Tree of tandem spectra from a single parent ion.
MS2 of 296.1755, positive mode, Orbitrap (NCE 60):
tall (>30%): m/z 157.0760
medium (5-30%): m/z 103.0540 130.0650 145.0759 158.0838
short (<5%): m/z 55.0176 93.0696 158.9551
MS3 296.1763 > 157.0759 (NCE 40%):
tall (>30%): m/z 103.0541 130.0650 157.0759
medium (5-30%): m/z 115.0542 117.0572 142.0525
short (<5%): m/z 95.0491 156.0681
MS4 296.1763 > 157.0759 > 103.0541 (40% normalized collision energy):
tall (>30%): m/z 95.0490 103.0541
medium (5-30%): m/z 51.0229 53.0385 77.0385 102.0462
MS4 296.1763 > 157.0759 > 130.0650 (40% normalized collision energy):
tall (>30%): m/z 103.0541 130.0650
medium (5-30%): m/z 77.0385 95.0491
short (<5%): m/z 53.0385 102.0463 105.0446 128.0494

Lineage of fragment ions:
C18H22N3O+ -(C8H13NO)-> C10H9N2+ -(C2H2N2)-> C8H7+
C18H22N3O+ -(C8H13NO)-> C10H9N2+ -(CHN)-> C9H8N+
Question: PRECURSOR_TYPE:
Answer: [M+H]+
Question: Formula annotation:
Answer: C18H21N3O
Question: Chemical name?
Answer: N-{[4-(1H-imidazol-4-yl)phenyl]methyl}spiro[2.4]heptane-1-carboxamide
Question: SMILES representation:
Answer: O=C(NCc1ccc(-c2cnc[nH]2)cc1)C1CC12CCCC2
